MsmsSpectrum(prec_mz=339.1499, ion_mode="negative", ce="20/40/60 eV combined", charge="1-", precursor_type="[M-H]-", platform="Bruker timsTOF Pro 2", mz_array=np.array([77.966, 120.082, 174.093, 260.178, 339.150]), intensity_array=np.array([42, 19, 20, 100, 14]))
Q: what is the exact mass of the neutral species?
340.1569
Formula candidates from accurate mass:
C15H21F5N2O (-0.7 ppm), C15H24N4O3S (+0.8 ppm), C12H22F6N2O2 (-4.0 ppm), C13H29N2O4PS (-4.1 ppm), C14H29ClN2O3S (-4.6 ppm); 46 CHNOPSFCl formulas within 10 ppm
Formula:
C15H24N4O3S
Identify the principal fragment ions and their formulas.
260.178 C15H22N3O-, 174.093 C11H12NO-, 120.082 C8H10N-, 77.966 NO2S-
Which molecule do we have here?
N-(3,4-dimethylphenyl)-2-(4-sulfamoylpiperazin-1-yl)propanamide
Suggested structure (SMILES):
Cc1ccc(NC(=O)C(C)N2CCN(S(N)(=O)=O)CC2)cc1C
